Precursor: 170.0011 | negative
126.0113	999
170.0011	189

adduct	[M-H]-
formula	C7H6ClNO2
precursor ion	C7H5ClNO2-
fragments	126.0113 C6H5ClN-
smiles	Cc1c(Cl)cncc1C(=O)O
name	5-Chloro-4-methylnicotinic acid
instrument	Orbitrap ID-X
collision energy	NCE 15
